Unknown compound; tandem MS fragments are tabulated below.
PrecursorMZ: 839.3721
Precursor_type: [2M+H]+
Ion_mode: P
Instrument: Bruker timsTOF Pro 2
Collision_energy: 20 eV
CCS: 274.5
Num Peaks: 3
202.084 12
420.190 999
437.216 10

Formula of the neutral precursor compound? C22H24F3N3O2
SMILES: N(Cc1cccc(NC(=O)C(C)C)c1)C(=O)N1CCc2cccc(C(F)(F)F)c2C1
